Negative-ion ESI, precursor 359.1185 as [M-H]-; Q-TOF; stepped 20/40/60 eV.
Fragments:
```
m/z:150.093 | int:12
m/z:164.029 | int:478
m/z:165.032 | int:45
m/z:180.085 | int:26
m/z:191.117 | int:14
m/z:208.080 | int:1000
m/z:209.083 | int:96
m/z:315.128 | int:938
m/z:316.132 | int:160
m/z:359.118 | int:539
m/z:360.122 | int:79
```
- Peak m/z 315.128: C16H19N4OS-
- Which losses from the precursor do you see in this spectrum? CO2 (carbon dioxide) to 315.128
- What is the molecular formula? C17H20N4O3S
- Unsaturation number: 10
- Canonical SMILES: Cn1cc(-c2ncc(C(=O)N3C(C(=O)O)CC4CCCCC43)s2)cn1
